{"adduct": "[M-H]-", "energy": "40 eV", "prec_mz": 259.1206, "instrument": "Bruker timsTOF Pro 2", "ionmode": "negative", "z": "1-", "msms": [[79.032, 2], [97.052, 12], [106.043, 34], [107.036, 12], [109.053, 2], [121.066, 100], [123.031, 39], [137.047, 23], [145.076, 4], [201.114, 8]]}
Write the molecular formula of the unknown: C13H16N4O2
Formula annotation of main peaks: 137.047 C5H5N4O-, 123.031 C4H3N4O-, 121.066 C8H9O-
Propose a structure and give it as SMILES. c1(NC(=O)COc2ccc(CC)cc2)n[nH]c(C)n1
